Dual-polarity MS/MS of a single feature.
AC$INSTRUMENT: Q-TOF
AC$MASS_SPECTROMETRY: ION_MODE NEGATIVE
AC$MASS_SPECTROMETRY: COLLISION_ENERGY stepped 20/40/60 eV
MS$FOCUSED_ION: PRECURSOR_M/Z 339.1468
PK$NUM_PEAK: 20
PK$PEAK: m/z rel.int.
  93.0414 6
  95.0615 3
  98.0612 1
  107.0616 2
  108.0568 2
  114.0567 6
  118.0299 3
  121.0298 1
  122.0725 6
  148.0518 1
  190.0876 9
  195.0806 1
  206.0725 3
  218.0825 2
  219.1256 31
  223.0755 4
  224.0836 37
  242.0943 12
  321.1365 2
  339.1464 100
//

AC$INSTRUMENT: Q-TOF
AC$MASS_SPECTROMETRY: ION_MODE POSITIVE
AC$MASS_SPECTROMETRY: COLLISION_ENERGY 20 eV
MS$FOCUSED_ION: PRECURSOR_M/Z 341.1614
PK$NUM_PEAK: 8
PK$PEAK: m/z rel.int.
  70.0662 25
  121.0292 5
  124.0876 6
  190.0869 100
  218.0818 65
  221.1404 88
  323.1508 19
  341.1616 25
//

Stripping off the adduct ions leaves 340.1541 from 339.1468 as [M-H]-, 340.1541 from 341.1614 as [M+H]+.
formula	C18H20N4O3
fragments	from the [M+H]+ precursor, 323.1508 C18H19N4O2+, 221.1404 C11H17N4O+, 218.0818 C12H12NO3+, 190.0869 C11H12NO2+, 70.0662 C4H8N+
smiles	O=C(c1ccccc1O)N1CCCC1C(=O)NCc1ccnc(C)n1
